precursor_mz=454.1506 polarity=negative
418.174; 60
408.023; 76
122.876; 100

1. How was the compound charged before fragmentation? [M+Cl]-
2. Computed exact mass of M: 419.1821
3. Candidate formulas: C14H28F3N5O4S (-0.5 ppm), C22H24F3N3O2 (-2.1 ppm), C16H30Cl2F3N5 (-4.4 ppm); 69 CHNOPSFCl formulas within 5 ppm
4. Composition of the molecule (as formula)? C22H24F3N3O2
5. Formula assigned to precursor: C22H24ClF3N3O2-
6. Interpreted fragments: 418.174 C22H23F3N3O2-
7. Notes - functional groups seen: amide; urea; benzene ring; piperidine; trifluoromethyl
8. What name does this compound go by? N-METHYL-3-[3-({[4-(TRIFLUOROMETHYL)PHENYL]METHYL}CARBAMOYL)PHENYL]PIPERIDINE-1-CARBOXAMIDE
9. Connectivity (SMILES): CNC(=O)N1CCCC(c2cccc(C(=O)NCc3ccc(C(F)(F)F)cc3)c2)C1
10. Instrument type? Orbitrap ID-X
11. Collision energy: NCE 30
